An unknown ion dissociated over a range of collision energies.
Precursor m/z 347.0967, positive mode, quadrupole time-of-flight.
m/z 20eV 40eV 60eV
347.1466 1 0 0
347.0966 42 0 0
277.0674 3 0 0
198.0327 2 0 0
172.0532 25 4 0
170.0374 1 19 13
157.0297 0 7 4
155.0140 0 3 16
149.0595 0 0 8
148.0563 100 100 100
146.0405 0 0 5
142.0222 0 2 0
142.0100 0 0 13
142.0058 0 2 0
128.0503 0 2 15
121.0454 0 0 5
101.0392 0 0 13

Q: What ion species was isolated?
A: [M+H]+
Q: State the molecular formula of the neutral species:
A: C18H16ClFN2O2
Q: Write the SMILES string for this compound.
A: COc1ccc(N(C)C(=O)Cc2c[nH]c3cc(F)ccc23)cc1Cl
Q: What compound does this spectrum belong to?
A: N-(3-chloro-4-methoxyphenyl)-2-(6-fluoro-1H-indol-3-yl)-N-methylacetamide
